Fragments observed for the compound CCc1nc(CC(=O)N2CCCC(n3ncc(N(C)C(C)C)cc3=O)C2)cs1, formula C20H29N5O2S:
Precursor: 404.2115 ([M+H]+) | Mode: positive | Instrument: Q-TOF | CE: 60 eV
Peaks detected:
84.081 100 C5H10N+
168.114 67 C8H14N3O+
126.038 58 C6H8NS+
126.067 33 C5H8N3O+
154.033 23 C7H8NOS+
70.995 13
128.033 3
110.060 3 C6H8NO+
